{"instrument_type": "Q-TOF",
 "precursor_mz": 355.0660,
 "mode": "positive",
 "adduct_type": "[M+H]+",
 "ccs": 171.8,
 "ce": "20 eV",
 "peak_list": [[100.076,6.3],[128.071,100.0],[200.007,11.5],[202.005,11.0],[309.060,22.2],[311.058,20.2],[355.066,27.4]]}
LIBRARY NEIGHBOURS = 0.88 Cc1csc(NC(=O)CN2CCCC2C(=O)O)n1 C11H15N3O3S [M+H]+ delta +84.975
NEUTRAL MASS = 354.0579
FORMULA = C15H19BrN2O3
FRAGMENTS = 309.060 C14H18BrN2O+; 200.007 C8H11BrN+; 128.071 C6H10NO2+; 100.076 C5H10NO+
SMILES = CN(Cc1ccccc1Br)C(=O)CN1CCCC1C(=O)O
